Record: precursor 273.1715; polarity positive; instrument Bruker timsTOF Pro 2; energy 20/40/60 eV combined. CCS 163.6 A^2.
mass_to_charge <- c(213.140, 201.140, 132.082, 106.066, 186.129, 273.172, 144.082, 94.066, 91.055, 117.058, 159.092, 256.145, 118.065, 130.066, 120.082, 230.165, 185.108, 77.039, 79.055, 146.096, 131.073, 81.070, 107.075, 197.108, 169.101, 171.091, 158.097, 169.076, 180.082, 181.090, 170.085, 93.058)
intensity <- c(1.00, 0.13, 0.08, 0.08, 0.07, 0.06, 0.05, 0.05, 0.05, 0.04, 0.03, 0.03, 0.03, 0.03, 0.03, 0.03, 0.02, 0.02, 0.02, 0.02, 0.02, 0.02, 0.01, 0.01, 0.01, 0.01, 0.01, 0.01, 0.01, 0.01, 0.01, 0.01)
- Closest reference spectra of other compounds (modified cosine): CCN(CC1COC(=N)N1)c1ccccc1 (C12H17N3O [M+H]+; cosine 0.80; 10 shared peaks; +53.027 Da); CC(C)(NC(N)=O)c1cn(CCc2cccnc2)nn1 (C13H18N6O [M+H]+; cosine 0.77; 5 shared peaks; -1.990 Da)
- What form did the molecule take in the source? [M+H]+
- Which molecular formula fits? C15H20N4O
- Output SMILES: C1CC(C#N)CC(Nc2ccc(CNC(N)=O)cc2)C1
